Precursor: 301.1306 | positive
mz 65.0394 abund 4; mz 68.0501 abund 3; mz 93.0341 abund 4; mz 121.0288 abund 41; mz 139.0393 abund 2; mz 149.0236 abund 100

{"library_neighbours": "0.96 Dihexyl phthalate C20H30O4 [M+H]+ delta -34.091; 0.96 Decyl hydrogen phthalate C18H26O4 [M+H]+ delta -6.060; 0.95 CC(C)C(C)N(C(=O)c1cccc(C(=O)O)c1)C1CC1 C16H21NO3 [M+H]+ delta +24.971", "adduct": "[M+H]+", "formula": "C15H16N4O3", "fragments": "149.0236 C8H5O3+, 121.0288 C7H5O2+, 93.0341 C6H5O+", "smiles": "Cn1cc(CN(C(=O)c2ccc(C(=O)O)cc2)C2CC2)nn1", "instrument": "Bruker timsTOF Pro 2", "collision_energy": "40 eV", "ccs": "173.3"}
